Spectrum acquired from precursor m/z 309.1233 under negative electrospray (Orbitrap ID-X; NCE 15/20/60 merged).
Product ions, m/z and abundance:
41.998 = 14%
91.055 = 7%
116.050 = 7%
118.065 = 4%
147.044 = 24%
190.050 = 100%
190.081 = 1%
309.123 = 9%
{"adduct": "[M-H]-", "formula": "C18H18N2O3", "groups": "carboxylic acid, urea, benzene ring", "smiles": "O=C(O)C(Cc1ccccc1)NC(=O)N1CCc2ccccc21", "name": "N-(2,3-dihydro-1H-indol-1-ylcarbonyl)-L-phenylalanine"}
